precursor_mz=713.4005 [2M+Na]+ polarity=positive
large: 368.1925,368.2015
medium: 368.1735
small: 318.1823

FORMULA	C19H27N3O3
PRECURSOR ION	C38H54N6NaO6+
INSTRUMENT	Bruker timsTOF Pro 2
COLLISION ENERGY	20 eV
CCS	265.8
